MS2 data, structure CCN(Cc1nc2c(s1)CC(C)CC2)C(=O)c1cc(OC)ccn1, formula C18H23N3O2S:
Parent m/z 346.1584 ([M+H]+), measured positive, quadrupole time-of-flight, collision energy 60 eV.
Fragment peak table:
strong (>30%): 91.0549 125.0373 151.0454 166.0689
medium (5-30%): 97.0115 108.0815 112.0224 137.0299
Collision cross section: 183.3
